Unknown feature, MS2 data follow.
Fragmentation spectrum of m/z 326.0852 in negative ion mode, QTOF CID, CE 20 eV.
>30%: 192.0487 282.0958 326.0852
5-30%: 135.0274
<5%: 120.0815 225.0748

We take [M-H]-, so the intact neutral weighs 326.0852 + 1.0073 = 327.0925 Da.
64 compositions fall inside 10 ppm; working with C18H17NO3S (-1.3 ppm; RDBE 11).
The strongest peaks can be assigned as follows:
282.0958 C17H16NOS-, loss of carbon dioxide (CO2)
192.0487 C10H10NOS-, loss of C8H6O2
135.0274 C8H7S-, loss of C10H9NO3
Final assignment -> 4-{[1-(2,3-dihydro-1-benzothiophen-3-yl)-N-methylformamido]methyl}benzoic acid, C18H17NO3S, CN(Cc1ccc(C(=O)O)cc1)C(=O)C1CSc2ccccc21
